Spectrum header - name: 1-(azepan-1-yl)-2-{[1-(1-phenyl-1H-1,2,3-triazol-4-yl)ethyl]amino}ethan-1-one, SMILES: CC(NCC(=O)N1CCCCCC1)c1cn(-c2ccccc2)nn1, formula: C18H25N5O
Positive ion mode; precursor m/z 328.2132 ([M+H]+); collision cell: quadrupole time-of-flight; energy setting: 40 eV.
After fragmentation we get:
# S >30%
144.0811 104.0497 143.0733
# M 5-30%
100.1123 [C6H14N+] 77.0387 [C6H5+] 157.1340 [C8H17N2O+] 127.0543 117.0701 115.0542 128.0513 173.1074
# W <5%
91.0544
Collision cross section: 186.0
